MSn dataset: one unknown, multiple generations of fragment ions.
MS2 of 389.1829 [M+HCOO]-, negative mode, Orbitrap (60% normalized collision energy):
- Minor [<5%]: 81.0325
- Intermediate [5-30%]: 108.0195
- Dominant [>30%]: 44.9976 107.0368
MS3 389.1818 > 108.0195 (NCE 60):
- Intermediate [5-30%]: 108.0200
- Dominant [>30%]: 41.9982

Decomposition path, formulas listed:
C19H25N4O5- -(C15H23NO4)-> C4H2N3O-
Proposed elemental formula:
C18H24N4O3
What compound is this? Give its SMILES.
CCCCOc1ccc(NC(=O)Nc2cnn(C3CCOC3)c2)cc1
